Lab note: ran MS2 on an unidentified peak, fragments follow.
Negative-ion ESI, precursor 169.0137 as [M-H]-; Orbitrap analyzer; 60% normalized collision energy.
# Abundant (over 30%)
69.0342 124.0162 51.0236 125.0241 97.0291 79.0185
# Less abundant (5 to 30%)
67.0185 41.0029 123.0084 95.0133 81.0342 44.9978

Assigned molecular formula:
C7H6O5
Putative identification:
Gallic acid
Can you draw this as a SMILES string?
O=C(O)c1cc(O)c(O)c(O)c1
Organisms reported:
Vitis vinifera, Camellia sinensis, among others
